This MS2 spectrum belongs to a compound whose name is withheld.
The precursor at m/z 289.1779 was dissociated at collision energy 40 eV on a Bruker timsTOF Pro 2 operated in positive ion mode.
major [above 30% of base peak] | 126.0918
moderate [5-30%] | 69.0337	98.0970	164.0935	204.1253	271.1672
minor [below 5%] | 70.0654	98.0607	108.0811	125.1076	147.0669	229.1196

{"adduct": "[M+H]+", "formula": "C14H20N6O", "smiles": "Cc1nc(NC(C)CN2CCCC2=O)c2cnn(C)c2n1"}
